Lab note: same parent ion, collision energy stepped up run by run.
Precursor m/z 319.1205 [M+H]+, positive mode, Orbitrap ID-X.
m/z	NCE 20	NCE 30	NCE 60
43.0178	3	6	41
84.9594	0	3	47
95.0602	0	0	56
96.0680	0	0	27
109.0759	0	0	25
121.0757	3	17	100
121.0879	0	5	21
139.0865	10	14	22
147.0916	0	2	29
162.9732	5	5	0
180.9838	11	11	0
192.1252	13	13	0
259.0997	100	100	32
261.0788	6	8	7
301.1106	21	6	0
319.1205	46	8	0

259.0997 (C15H16ClN2+) rules the low-energy spectrum, and 121.0757 (C7H9N2+) rules the high-energy one.
Fragments	301.1106 C17H18ClN2O+, 259.0997 C15H16ClN2+, 192.1252 C11H16N2O+, 147.0916 C9H11N2+, 139.0865 C7H11N2O+, 121.0757 C7H9N2+, 109.0759 C6H9N2+, 96.0680 C5H8N2+
Formula	C17H19ClN2O2
Name	1-[4-(4-chlorophenyl)-6-hydroxy-3,6-dimethyl-4,5,6,7-tetrahydro-2H-indazol-5-yl]ethanone
Smiles	c1(Cl)ccc(C2c3c(n[nH]c3C)CC(C)(O)C2C(C)=O)cc1
